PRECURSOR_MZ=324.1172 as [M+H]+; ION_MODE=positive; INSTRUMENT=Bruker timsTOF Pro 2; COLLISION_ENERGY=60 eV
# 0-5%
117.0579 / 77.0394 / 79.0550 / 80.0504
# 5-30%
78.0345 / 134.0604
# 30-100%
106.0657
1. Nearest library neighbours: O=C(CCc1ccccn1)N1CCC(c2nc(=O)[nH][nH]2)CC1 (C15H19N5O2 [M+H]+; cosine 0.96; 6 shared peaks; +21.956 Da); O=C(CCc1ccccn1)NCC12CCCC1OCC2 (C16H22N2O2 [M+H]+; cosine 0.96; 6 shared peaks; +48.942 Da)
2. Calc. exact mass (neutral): 323.1092
3. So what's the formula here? C18H17N3OS
4. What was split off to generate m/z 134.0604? C10H10N2S
5. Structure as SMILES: Cc1csc(-c2cccc(NC(=O)CCc3ccccn3)c2)n1
